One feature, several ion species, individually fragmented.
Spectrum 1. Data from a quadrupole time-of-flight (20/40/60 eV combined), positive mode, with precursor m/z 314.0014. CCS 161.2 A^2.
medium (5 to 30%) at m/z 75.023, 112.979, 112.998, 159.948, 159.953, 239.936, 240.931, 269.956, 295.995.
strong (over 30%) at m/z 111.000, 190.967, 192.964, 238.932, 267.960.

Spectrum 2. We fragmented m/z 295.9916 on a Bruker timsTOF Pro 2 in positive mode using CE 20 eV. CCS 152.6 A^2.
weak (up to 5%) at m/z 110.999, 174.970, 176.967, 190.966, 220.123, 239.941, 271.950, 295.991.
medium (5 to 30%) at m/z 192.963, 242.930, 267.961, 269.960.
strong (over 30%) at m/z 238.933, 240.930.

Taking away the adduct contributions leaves 312.9941 from 314.0014 as [M+H]+, 312.9949 from 295.9916 as [M+H-H2O]+.
Formula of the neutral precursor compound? C10H13Cl2NO4S. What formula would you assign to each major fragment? from the [M+H]+ precursor, 295.995 C10H12Cl2NO3S+, 267.960 C8H8Cl2NO3S+, 238.932 C7H5Cl2O3S+, 111.000 C6H4Cl+. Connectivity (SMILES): COc1c(S(=O)(=O)NCC(C)O)ccc(Cl)c1Cl.
